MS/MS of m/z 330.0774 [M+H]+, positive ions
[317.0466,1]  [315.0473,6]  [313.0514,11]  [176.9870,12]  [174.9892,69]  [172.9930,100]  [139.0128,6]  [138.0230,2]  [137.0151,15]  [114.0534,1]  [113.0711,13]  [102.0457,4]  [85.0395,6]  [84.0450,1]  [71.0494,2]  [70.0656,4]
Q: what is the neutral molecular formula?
C14H17Cl2N3O2
Precursor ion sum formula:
C14H18Cl2N3O2+
Fragment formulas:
313.0514 C14H15Cl2N2O2+; 172.9930 C8H7Cl2+; 137.0151 C8H6Cl+; 113.0711 C5H9N2O+; 85.0395 C3H5N2O+
Best-matching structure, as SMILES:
CC(C(=O)NC1CCN(C(N)=O)C1)c1ccc(Cl)c(Cl)c1
Instrument:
Bruker timsTOF Pro 2
Energy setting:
40 eV
CCS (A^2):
171.6
